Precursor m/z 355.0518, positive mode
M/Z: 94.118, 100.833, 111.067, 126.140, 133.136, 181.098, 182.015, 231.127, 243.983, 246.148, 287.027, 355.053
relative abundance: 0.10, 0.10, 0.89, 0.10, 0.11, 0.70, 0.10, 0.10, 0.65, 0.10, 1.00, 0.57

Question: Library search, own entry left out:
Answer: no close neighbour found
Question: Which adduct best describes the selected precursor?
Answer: [M+H]+
Question: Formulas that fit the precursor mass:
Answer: C15H15ClN2O4S (+1.2 ppm), C12H19Cl2F3O2S (+2.9 ppm), C12H14Cl2F2N4O2 (-4.7 ppm), C10H15N2O10P (-5.4 ppm), C10H9F3N4O7 (+6.2 ppm); 154 CHNOPSFCl formulas within 10 ppm
Question: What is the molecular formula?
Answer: C15H15ClN2O4S
Question: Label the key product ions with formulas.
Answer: 243.983 C9H7ClNO3S+, 182.015 C7H6N2O2S+, 111.067 C6H9NO+
Question: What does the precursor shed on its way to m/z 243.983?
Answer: C6H9NO
Question: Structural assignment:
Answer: CN(Cc1ccco1)S(=O)(=O)c1cc2c(cc1Cl)CCC(=O)N2
Question: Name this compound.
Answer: 6-chloro-N-[(furan-2-yl)methyl]-N-methyl-2-oxo-1,2,3,4-tetrahydroquinoline-7-sulfonamide
Question: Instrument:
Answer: Bruker timsTOF Pro 2
Question: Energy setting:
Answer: 20 eV
Question: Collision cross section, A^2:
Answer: 194.9
